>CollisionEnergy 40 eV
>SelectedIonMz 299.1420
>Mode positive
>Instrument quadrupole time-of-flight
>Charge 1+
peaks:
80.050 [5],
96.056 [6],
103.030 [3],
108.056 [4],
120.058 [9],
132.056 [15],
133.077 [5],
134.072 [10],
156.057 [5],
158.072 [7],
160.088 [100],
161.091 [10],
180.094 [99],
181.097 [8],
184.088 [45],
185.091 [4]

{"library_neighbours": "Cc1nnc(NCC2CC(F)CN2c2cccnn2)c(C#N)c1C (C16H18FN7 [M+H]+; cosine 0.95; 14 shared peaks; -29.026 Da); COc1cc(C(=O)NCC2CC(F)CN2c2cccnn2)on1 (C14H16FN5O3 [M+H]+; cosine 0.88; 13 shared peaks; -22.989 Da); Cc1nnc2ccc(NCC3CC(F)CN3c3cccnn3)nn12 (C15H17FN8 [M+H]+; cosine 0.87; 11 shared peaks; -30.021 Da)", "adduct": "[M+H]+", "formula": "C15H15FN6", "smiles": "N#Cc1ccc(NCC2CC(F)CN2c2cccnn2)nc1"}
